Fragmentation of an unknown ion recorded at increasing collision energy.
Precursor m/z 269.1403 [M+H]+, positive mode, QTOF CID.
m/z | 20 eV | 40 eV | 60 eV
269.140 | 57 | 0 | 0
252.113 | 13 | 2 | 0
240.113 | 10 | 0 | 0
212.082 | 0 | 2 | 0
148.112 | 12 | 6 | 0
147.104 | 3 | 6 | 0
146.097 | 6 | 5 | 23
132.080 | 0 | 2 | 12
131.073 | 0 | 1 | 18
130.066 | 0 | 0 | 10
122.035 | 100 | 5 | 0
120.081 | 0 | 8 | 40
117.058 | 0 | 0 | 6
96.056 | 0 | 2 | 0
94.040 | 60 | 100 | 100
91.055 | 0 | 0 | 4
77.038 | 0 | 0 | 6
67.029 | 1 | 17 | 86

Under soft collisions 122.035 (C5H4N3O+) leads; under hard collisions 94.040 (C4H4N3+) leads.
{"fragments": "252.113 C15H14N3O+, 148.112 C10H14N+, 146.097 C10H12N+, 132.080 C9H10N+, 131.073 C9H9N+, 130.066 C9H8N+, 122.035 C5H4N3O+, 120.081 C8H10N+", "formula": "C15H16N4O", "smiles": "C1Cc2ccc(C)cc2N(C(=O)c2nccnc2N)C1", "name": "3-(7-methyl-1,2,3,4-tetrahydroquinoline-1-carbonyl)pyrazin-2-amine"}
